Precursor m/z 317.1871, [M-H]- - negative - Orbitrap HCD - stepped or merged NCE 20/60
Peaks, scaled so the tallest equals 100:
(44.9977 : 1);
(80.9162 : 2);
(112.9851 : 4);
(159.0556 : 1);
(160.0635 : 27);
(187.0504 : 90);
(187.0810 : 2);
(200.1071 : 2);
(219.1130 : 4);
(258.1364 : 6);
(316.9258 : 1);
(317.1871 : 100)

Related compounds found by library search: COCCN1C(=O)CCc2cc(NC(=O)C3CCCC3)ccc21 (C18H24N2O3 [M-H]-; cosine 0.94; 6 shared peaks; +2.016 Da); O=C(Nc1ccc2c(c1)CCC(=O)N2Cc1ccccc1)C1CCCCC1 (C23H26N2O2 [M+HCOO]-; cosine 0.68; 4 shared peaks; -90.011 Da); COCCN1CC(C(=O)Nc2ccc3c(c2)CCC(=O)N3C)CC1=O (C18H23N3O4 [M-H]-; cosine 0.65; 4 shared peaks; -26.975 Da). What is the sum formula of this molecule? C18H26N2O3. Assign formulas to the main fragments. 258.1364 C15H18N2O2-, 187.0504 C10H7N2O2-, 160.0635 C9H8N2O-. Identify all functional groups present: amide, lactam, methoxy, benzene ring. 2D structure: COCCN1C(=O)CCc2cc(NC(=O)CC(C)(C)C)ccc21. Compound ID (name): N-[1-(2-METHOXYETHYL)-2-OXO-1,2,3,4-TETRAHYDROQUINOLIN-6-YL]-3,3-DIMETHYLBUTANAMIDE.
